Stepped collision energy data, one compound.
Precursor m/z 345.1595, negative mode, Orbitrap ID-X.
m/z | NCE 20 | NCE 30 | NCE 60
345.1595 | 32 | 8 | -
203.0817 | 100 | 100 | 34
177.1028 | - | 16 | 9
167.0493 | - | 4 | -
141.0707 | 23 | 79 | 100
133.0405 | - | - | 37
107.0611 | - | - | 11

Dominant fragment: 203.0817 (C11H11N2O2-) at low energy, 141.0707 (C11H9-) at high energy.
Precursor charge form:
[M-H]-
Which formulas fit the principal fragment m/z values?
203.0817 C11H11N2O2-; 177.1028 C10H13N2O-; 141.0707 C11H9-; 133.0405 C7H5N2O-; 107.0611 C6H7N2-
Composition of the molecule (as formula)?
C22H22N2O2
Identify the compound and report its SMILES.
CC(C)C(=O)Nc1cccc(NC(=O)Cc2cccc3ccccc23)c1
Common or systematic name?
2-methyl-N-{3-[(1-naphthylacetyl)amino]phenyl}propanamide
